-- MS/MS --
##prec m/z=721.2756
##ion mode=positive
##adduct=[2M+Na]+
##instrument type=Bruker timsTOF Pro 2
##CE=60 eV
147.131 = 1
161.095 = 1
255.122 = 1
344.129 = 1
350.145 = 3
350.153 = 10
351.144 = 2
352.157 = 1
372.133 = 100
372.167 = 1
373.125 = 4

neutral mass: 349.1426
formula: C20H19N3O3
fragments: 372.133 C20H19N3NaO3+
smiles: COc1ccccc1C1CCN(C(=O)c2cc(-c3ccccn3)no2)C1
